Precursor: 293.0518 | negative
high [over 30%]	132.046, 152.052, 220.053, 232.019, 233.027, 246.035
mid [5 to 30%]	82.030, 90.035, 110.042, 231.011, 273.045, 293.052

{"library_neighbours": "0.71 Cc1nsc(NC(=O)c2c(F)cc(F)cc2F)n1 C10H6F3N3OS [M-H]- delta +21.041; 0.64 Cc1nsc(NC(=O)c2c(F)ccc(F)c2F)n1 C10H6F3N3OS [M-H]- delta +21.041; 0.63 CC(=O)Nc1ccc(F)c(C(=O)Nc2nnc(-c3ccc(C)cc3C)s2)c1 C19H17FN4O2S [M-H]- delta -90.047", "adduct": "[M-H]-", "neutral_mass": "294.0587", "candidate_formulas": "C12H11FN4O2S (+1.4 ppm), C11H13ClF6 (-6.5 ppm), C13H20Cl2OS (-7.2 ppm); 59 CHNOPSFCl formulas within 10 ppm", "formula": "C12H11FN4O2S", "smiles": "CC(=O)Nc1ccc(F)c(C(=O)Nc2nnc(C)s2)c1", "name": "5-acetamido-2-fluoro-N-(5-methyl-1,3,4-thiadiazol-2-yl)benzamide", "instrument": "Bruker timsTOF Pro 2", "collision_energy": "20/40/60 eV combined", "ccs": "169.8"}
